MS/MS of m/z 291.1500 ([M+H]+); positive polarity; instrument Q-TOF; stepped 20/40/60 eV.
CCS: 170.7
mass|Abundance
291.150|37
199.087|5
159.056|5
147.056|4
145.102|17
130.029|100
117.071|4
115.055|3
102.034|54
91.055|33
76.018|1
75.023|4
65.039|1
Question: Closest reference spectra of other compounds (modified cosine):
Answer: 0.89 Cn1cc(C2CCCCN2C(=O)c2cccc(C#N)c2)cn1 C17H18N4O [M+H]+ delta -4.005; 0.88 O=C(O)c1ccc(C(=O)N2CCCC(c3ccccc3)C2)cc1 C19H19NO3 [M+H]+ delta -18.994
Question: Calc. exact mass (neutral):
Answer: 290.1419
Question: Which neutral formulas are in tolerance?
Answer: C19H18N2O (+2.8 ppm), C11H22F4N2S (-4.3 ppm), C16H22N2OS (-8.8 ppm); 21 CHNOPSFCl formulas within 10 ppm
Question: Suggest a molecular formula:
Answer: C19H18N2O
Question: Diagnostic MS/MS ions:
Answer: 91.055 = benzyl/tropylium
Question: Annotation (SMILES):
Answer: N#Cc1ccc(C(=O)N2CCCC2Cc2ccccc2)cc1
Question: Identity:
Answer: 4-(2-benzylpyrrolidine-1-carbonyl)benzonitrile
